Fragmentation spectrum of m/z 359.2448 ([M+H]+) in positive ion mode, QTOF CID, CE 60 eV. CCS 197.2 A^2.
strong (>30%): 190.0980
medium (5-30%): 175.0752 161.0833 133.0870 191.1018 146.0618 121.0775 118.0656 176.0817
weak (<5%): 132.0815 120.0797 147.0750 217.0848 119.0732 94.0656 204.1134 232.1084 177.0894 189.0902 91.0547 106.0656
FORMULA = C20H30N4O2
SMILES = Cc1nc2c(c(C)c1CCC(=O)N1CCC(CC(C)C)C1)c(=O)[nH]n2C
